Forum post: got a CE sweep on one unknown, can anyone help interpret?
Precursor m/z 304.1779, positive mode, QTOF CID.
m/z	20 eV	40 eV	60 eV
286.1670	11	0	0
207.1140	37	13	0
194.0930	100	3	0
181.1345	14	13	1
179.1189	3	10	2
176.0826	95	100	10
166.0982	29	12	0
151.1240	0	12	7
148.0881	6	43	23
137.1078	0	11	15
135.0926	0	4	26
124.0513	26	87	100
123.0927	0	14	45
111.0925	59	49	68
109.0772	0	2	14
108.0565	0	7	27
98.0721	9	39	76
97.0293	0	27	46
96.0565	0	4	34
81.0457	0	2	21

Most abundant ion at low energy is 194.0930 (C9H12N3O2+); at high energy it is 124.0513 (C5H6N3O+).
Question: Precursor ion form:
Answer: [M+H]+
Question: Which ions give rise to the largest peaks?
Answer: 286.1670 C15H20N5O+; 207.1140 C11H15N2O2+; 194.0930 C9H12N3O2+; 181.1345 C10H17N2O+; 176.0826 C9H10N3O+; 166.0982 C8H12N3O+; 151.1240 C9H15N2+; 148.0881 C8H10N3+
Question: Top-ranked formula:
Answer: C15H21N5O2
Question: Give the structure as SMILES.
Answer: Cc1cc(NC(=O)C2CCOC2c2c(C)nn(C)c2C)[nH]n1
Question: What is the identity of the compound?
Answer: (2S,3S)-N-(3-methyl-1H-pyrazol-5-yl)-2-(1,3,5-trimethyl-1H-pyrazol-4-yl)oxolane-3-carboxamide
